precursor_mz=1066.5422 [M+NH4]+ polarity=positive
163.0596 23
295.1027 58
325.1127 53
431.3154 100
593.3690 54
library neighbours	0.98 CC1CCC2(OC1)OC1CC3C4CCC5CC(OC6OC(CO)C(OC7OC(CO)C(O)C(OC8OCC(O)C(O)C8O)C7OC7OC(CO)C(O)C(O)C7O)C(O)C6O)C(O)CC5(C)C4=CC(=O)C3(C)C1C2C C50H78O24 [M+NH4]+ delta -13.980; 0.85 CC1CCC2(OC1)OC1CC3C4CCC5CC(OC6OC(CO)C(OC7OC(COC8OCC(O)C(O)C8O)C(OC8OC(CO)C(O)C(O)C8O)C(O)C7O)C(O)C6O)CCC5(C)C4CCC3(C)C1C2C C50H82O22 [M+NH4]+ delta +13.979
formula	C50H80O23
np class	Terpenoids > Steroids
smiles	CC1CCC2(OC1)OC1CC3C4CCC5CC(OC6OC(CO)C(OC7OC(CO)C(O)C(OC8OCC(O)C(O)C8O)C7OC7OC(CO)C(O)C(O)C7O)C(O)C6O)CCC5(C)C4CC(=O)C3(C)C1C2C
name	Terrestrosin D
main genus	Tribulus
instrument	Orbitrap ID-X
collision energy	NCE 15
